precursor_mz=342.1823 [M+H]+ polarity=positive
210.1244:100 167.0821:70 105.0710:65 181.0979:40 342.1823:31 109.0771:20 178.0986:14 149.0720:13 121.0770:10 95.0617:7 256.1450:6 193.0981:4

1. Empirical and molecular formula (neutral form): C19H23N3O3
2. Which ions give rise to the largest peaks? 210.1244 C10H16N3O2+, 181.0979 C9H13N2O2+, 167.0821 C8H11N2O2+, 109.0771 C6H9N2+, 105.0710 C8H9+
3. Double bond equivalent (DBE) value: 10
4. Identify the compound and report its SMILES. COC(=O)C1CN(C(=O)Cc2ccc(C)cc2)CC1c1cncn1C
5. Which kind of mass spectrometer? Bruker timsTOF Pro 2
6. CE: 40 eV
7. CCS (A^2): 180.1
